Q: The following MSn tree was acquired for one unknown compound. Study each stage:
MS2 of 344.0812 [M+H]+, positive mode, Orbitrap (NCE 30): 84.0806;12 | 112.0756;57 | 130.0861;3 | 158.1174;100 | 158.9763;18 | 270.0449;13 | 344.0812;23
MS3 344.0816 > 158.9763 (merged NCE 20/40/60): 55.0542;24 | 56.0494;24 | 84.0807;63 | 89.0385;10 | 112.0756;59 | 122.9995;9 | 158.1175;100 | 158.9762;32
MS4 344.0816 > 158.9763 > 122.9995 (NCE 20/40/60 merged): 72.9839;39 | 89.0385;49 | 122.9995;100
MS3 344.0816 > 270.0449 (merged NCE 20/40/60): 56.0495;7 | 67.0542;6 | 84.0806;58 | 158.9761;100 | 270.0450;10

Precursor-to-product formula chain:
C16H20Cl2NO3+ -(C9H15NO3)-> C7H5Cl2+ -(ClH)-> C7H4Cl+
C16H20Cl2NO3+ -(C3H6O2)-> C13H14Cl2NO+
Formula	C16H19Cl2NO3
Smiles	CCOC(=O)C1CCN(C(=O)Cc2ccc(Cl)c(Cl)c2)CC1
